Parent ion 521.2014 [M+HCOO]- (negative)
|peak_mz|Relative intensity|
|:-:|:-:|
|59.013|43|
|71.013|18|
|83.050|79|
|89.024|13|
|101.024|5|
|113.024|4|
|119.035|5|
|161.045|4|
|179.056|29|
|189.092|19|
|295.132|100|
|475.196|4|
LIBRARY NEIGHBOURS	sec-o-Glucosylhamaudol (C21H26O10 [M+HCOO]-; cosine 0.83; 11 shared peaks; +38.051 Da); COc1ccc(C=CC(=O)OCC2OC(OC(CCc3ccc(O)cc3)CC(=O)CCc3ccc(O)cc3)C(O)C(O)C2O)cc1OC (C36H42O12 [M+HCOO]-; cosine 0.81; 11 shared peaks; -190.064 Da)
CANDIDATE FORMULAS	C20H41ClO6S2 (-0.2 ppm), C17H33ClN10S2 (+2.6 ppm), C25H32O9 (-3.0 ppm); 122 CHNOPSFCl formulas within 5 ppm
FORMULA	C25H32O9
NP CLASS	Shikimates and Phenylpropanoids > Diarylheptanoids > Linear diarylheptanoids
NAME	1,7-bis(4-hydroxyphenyl)-5-[(2R,3R,4S,5S,6R)-3,4,5-trihydroxy-6-(hydroxymethyl)oxan-2-yl]oxyheptan-3-one
SMILES	Oc1ccc(CCC(CC(=O)CCc2ccc(O)cc2)OC2OC(CO)C(O)C(O)C2O)cc1
MAIN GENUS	Betula
INSTRUMENT	Orbitrap ID-X
COLLISION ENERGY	stepped or merged NCE 15/20/45/60
